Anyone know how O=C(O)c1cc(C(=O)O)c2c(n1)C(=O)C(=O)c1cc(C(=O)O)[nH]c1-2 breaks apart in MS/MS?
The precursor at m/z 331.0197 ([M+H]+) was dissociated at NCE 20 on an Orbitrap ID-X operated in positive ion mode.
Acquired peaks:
241.023 11
269.019 17 C13H5N2O5+
285.014 15 C13H5N2O6+
303.025 15 C13H7N2O7+
313.010 10 C14H5N2O7+
331.020 100 C14H7N2O8+
